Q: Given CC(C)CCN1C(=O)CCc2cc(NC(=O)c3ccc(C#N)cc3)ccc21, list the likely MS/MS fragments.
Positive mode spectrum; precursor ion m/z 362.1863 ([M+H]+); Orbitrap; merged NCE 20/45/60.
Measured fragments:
dominant: m/z 130.029 292.108 362.186
intermediate: m/z 162.079 274.098
minor: m/z 41.039 43.054 71.085 122.060 146.060 250.098
